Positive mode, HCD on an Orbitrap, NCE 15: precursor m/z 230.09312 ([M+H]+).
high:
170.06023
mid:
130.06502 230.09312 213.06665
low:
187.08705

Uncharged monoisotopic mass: 229.0851. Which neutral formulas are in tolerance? C7H14F3N3S (-0.9 ppm), C6H17Cl2N5 (-1.1 ppm), C9H12FN3O3 (-1.9 ppm), C12H11N3O2 (+3.1 ppm); 6 CHNOPSFCl formulas within 5 ppm. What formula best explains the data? C12H11N3O2. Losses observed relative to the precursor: H3N (ammonia) to 213.06665. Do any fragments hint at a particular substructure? 130.06502 = indolylmethyl (quinolinium). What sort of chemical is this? Indoles and derivatives / Indoles. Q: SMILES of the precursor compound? NC1=NC(=O)C(Cc2c[nH]c3ccccc23)O1. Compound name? (5R)-2-imino-5-(1H-indol-3-ylmethyl)-5H-1,3-oxazol-4-ol.
